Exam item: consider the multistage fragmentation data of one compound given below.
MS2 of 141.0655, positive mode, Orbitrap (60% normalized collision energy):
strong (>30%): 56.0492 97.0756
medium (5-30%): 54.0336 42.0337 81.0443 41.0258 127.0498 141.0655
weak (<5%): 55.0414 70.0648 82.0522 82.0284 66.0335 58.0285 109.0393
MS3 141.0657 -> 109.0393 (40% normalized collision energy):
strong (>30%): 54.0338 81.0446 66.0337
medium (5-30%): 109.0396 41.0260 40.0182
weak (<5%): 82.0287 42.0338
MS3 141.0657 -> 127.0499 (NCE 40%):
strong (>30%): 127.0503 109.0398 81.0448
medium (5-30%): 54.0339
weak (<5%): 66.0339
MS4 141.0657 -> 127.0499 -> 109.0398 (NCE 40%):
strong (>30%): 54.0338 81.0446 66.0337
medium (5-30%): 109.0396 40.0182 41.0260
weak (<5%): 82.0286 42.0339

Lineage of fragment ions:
C6H9N2O2+ -(CH4O)-> C5H5N2O+
C6H9N2O2+ -(CH2)-> C5H7N2O2+ -(H2O)-> C5H5N2O+
Q: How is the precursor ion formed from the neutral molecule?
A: [M+H]+
Q: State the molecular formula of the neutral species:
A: C6H8N2O2
Q: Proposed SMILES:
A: Cc1ncc(C(=O)O)n1C
